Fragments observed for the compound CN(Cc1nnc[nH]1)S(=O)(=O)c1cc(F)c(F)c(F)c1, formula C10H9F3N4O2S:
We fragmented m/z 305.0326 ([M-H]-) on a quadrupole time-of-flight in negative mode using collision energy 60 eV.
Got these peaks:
160.0384(48) 158.0218(33) 147.0059(249) 131.0114(999) 126.9998(123) 111.0052(666) 105.0024(54) 99.0059(48) 93.9971(63) 90.9997(74) 78.9984(28) 64.9712(31)
